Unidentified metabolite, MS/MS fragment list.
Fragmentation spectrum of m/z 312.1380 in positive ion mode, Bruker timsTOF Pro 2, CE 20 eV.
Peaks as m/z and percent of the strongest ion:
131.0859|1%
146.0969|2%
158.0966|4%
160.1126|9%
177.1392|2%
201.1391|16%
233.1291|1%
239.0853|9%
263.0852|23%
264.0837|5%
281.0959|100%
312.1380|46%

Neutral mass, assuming [M+H]+: 312.1380 - 1.0073 = 311.1307 Da.
Q: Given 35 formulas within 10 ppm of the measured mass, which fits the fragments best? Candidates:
C14H21N3O3S +1.2 ppm, 100%
C8H22N7O2PS +4.5 ppm, 91%
C10H20F2N5O2P -5.0 ppm, 93%
C15H22NO4P +6.7 ppm, 97%
C10H23ClN5O2P +9.4 ppm, 95%
Fragment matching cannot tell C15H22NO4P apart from C14H21N3O3S; the correct formula is C14H21N3O3S (+1.2 ppm, RDBE 6).
Candidate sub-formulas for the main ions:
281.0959 C13H17N2O3S+, loss of methylamine (CH5N)
263.0852 C13H15N2O2S+, loss of CH7NO
239.0853 C11H15N2O2S+, loss of C3H7NO
201.1391 C13H17N2+, loss of CH5NO3S
160.1126 C11H14N+, loss of C3H8N2O3S
Match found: C14H21N3O3S / CNS(=O)(=O)CC(=O)N1CC(CN)C(c2ccccc2)C1
